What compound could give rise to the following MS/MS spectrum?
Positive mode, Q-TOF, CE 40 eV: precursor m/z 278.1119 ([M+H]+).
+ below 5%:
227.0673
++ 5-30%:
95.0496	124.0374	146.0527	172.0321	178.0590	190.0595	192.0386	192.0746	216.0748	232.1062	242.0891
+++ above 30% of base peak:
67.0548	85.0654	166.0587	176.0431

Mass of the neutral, [M+H]+ basis: 278.1119 - 1.0073 = 277.1046 Da
formula_candidates=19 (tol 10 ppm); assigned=C11H14F3N3O2; error=+2.9 ppm; rdbe=5
Top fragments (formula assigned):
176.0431 C6H5F3N3+, loss of C5H10O2
166.0587 C5H7F3N3+, loss of C6H8O2
146.0527 C5H6F2N3+, loss of C6H9FO2
85.0654 C5H9O+, loss of C6H6F3N3O
67.0548 C5H7+, loss of C6H8F3N3O2
What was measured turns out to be Cn1nc(NC(=O)C2CCOCC2)cc1C(F)(F)F, i.e. C11H14F3N3O2.
